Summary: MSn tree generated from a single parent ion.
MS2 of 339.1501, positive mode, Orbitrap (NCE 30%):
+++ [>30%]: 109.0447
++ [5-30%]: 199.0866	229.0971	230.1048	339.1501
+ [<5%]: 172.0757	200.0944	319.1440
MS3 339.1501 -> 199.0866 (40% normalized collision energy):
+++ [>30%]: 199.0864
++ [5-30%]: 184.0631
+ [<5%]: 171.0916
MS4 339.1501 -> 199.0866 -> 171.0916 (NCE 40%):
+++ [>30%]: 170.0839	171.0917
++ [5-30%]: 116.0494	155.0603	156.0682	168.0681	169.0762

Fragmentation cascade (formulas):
C20H20FN2O2+ -(C8H9FO)-> C12H11N2O+ -(CO)-> C11H11N2+
adduct: [M+H]+
formula: C20H19FN2O2
smiles: Fc1ccc(COc2cccc3ccc(N4CCOCC4)nc23)cc1
